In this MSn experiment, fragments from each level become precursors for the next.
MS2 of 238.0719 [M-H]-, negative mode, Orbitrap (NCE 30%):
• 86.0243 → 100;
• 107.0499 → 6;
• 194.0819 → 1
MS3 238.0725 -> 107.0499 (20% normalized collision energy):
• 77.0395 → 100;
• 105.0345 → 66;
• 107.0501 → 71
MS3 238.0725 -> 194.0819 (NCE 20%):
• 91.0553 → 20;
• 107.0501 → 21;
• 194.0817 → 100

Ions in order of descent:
C11H12NO5- -(C4H5NO4)-> C7H7O-
C11H12NO5- -(CO2)-> C10H12NO3-
{"formula": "C11H13NO5", "smiles": "NC(C(=O)O)C(OCc1ccccc1)C(=O)O", "name": "Dl-tboa"}
